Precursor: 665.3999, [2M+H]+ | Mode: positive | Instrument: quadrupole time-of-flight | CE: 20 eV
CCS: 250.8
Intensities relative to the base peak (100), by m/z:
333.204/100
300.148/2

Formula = C16H24N6O2
Fragments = 333.204 C16H25N6O2+
Rdbe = 8
